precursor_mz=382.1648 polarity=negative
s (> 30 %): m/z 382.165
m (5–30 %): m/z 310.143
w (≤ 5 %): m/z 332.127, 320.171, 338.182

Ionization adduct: [M-H]-
Proposed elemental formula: C22H25NO5
Determine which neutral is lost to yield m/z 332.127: CH6O2
Ontology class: Organoheterocyclic compounds > Quinolines and derivatives > Phenylquinolines
SMILES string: COc1ccc(C2(O)c3c(ccc(CC=C(C)C)c3O)NC(=O)C2OC)cc1
Compound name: peniprequinolone
From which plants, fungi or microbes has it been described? Penicillium simplicissimum, Penicillium janczewskii, Penicillium aurantiogriseum and others
MS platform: Orbitrap ID-X
Collision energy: 20% (normalized)
